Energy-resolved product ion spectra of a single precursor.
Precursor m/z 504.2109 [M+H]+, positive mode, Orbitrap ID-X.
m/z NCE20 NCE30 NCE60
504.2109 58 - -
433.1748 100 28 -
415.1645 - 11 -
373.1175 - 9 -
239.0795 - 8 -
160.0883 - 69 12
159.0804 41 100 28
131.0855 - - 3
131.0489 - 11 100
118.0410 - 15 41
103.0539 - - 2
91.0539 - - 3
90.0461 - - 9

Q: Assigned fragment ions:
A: 415.1645 C25H23N2O4+, 159.0804 C11H11O+, 131.0489 C9H7O+
Q: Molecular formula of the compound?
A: C26H28F3N3O4
Q: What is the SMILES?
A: CCCC(Oc1cc(C)c(-n2cc(C(F)(F)F)cn2)c(C)c1)c1ccc(C(=O)NCCC(=O)O)cc1
Q: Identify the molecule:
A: glucagon receptor antagonists-4
